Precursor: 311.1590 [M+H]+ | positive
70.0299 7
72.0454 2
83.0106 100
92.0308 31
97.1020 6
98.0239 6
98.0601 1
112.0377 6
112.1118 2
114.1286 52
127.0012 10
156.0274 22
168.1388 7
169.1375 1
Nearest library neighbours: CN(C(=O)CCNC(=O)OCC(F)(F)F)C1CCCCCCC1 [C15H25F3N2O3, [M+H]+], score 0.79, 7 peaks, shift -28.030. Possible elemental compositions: C15H22N2O5 (-3.7 ppm), C13H21F3N2O3 (+4.2 ppm), C9H20F2N8S (+5.7 ppm), C16H20F2N2O2 (+7.9 ppm); 30 CHNOPSFCl formulas within 10 ppm. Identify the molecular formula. C13H21F3N2O3. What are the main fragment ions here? 114.1286 C7H16N+; 92.0308 C3H4F2N+; 83.0106 C2H2F3+. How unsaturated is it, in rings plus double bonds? 3. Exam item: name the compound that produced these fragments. 2,2,2-trifluoroethyl N-[3-(2,6-dimethylpiperidin-1-yl)-3-oxopropyl]carbamate. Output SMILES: CC1CCCC(C)N1C(=O)CCNC(=O)OCC(F)(F)F. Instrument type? Bruker timsTOF Pro 2. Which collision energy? 60 eV. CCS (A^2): 169.6.
